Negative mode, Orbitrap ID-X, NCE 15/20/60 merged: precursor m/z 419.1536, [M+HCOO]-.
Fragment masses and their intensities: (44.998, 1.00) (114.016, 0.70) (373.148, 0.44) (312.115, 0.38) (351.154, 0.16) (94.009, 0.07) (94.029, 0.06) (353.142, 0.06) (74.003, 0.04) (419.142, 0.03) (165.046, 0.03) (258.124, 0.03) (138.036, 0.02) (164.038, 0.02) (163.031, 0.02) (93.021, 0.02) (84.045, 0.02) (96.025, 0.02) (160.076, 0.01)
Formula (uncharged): C19H20F2N4O2
Formula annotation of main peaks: 373.148 C19H19F2N4O2-, 114.016 C5H2F2N-, 94.009 C5HFN-
Which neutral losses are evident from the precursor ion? CH2O2 (formic acid from the adduct) to 373.148
Can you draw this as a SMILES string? CC(NC(=O)N1CC2CC(C1)c1cccc(=O)n1C2)c1c(F)cncc1F
